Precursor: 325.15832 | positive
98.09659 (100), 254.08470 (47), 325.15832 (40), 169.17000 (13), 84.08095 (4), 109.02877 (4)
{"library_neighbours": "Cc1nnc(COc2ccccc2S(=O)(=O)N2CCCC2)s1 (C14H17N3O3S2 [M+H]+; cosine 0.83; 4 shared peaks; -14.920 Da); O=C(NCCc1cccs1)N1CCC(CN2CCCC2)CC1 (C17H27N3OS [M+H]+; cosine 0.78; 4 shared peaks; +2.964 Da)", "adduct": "[M+H]+", "formula": "C16H24N2O3S", "fragments": "254.08470 C12H16NO3S+; 169.17000 C10H21N2+; 98.09659 C6H12N+; 84.08095 C5H10N+", "diagnostic_ions": "84.08095 = tetrahydropyridinium (piperidine type)", "smiles": "O=S(=O)(c1ccccc1O)N1CCC(CN2CCCC2)CC1", "instrument": "Orbitrap ID-X", "collision_energy": "stepped or merged NCE 20/30/60"}
